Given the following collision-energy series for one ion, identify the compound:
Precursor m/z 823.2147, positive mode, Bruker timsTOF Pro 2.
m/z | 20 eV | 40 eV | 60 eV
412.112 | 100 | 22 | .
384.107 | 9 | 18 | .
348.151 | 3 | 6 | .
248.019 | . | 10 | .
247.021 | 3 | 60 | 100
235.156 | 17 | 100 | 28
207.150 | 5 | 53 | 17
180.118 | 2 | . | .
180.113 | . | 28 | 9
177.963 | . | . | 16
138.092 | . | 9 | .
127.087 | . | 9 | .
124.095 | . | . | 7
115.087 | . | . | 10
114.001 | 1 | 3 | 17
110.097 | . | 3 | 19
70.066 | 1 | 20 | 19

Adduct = [2M+H]+
Fragments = 235.156 C12H19N4O+; 207.150 C12H19N2O+; 180.113 C9H14N3O+; 177.963 C4H4NO3S2+; 115.087 C5H11N2O+; 114.001 C4H4NOS+; 110.097 C7H12N+; 70.066 C4H8N+
Formula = C16H21N5O4S2
Smiles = C#CCCC1(CCNC(=O)C2CCCN2S(=O)(=O)c2sc(=O)[nH]c2C)N=N1
